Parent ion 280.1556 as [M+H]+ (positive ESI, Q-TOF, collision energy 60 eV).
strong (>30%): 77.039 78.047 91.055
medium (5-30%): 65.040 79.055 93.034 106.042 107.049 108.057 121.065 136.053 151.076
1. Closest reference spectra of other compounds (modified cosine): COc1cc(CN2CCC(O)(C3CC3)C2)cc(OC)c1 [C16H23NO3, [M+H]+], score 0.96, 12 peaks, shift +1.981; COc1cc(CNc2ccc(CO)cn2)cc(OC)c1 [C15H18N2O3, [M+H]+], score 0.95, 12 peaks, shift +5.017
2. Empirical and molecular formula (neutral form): C15H21NO4
3. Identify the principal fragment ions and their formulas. 151.076 C9H11O2+; 121.065 C8H9O+; 91.055 C7H7+; 78.047 C6H6+; 77.039 C6H5+
4. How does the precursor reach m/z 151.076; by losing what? C6H11NO2
5. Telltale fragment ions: 91.055 = benzyl/tropylium; 77.039 = phenyl
6. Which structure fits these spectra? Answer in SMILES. C(=O)(NCc1cc(OC)cc(OC)c1)C1CCOCC1
